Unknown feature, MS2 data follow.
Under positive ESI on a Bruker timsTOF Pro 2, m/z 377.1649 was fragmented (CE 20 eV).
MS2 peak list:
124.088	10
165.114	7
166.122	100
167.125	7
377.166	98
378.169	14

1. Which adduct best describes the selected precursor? [M+H]+
2. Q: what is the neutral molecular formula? C18H24N4O3S
3. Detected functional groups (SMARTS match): aniline nitrogen, sulfonamide, benzene ring, piperazine, pyrazole
4. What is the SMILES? Cn1cc(N2CCN(S(=O)(=O)c3cccc4c3OC(C)(C)C4)CC2)cn1
5. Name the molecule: 1-[(2,2-dimethyl-2,3-dihydro-1-benzofuran-7-yl)sulfonyl]-4-(1-methyl-1H-pyrazol-4-yl)piperazine
